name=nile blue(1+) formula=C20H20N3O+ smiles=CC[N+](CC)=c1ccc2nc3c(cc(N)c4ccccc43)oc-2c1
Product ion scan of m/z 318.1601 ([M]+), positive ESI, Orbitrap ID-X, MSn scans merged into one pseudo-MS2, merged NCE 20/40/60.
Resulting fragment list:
217.076,0.09;218.084,0.12;245.071,0.21;246.079,0.18;260.095,0.09;274.098,1.00;318.161,0.62.
